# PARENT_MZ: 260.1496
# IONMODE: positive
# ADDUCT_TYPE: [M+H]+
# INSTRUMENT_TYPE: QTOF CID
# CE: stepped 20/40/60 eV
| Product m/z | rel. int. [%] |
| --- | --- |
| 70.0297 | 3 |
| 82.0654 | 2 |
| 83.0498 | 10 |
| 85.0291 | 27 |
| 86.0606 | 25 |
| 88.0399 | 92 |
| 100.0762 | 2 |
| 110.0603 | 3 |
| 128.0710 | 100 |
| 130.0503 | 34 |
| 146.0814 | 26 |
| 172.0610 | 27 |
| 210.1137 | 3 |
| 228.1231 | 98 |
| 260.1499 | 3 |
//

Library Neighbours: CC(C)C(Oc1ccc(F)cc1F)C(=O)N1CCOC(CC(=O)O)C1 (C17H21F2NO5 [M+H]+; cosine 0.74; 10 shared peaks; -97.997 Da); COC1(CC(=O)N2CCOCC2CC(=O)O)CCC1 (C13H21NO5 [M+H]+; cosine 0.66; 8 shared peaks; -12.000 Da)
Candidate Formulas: C8H17F4N5 (+1.2 ppm), C12H21NO5 (+1.4 ppm), C13H17N5O (-3.8 ppm), C10H18FN5O2 (-8.2 ppm); 6 CHNOPSFCl formulas within 10 ppm
Formula: C12H21NO5
Groups: carboxylic acid, amide, methoxy, morpholine
Smiles: COC(C)(C)CC(=O)N1CCOC(CC(=O)O)C1
